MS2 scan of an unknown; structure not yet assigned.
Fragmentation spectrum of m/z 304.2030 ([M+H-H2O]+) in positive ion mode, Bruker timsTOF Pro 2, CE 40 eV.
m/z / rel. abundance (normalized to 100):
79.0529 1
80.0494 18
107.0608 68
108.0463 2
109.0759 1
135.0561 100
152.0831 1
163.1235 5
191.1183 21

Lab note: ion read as [M+H-H2O]+, so M = 304.2030 + 17.0033 = 321.2063 Da.
My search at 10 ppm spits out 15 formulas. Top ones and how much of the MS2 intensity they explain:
C17H27N3O3 +3.3 ppm, 99%
C12H28ClN7O +5.9 ppm, 65%
C10H24FN9O2 +8.1 ppm, 52%
Fragment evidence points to C17H27N3O3; deviation +3.3 ppm, 6 rings plus double bonds.
Key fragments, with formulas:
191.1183 C11H15N2O+, loss of C6H11NO
163.1235 C10H15N2+, loss of C7H11NO2
135.0561 C7H7N2O+, loss of C10H19NO
107.0608 C6H7N2+, loss of C11H19NO2
80.0494 C5H6N+, loss of C12H20N2O2
Substructure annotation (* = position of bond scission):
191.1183 *C(=O)c1cnn(C(C)CC)c1C1CC1
163.1235 *c1cnn(C(C)CC)c1C1CC1
135.0561 *C(=O)c1cnn(*)c1C1CC1
107.0608 *c1cnn(*)c1C1CC1
Answer: C17H27N3O3, CCC(C)n1ncc(C(=O)NCC2(O)CCOCC2)c1C1CC1
